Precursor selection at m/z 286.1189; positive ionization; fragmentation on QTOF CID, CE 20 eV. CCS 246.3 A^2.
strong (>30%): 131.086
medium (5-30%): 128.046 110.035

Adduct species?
[M+H]+
Possible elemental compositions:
C15H15N3O3 (+1.0 ppm), C12H19ClF3NO (+3.1 ppm), C12H22ClF2NS (-4.7 ppm); 29 CHNOPSFCl formulas within 10 ppm
Empirical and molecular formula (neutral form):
C15H15N3O3
Which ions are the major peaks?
131.086 C10H11+; 128.046 C4H6N3O2+; 110.035 C4H4N3O+
Identified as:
4-(1,2,3,4-tetrahydronaphthalene-1-amido)-1H-pyrazole-3-carboxylic acid
SMILES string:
O=C(O)c1n[nH]cc1NC(=O)C1CCCc2ccccc21
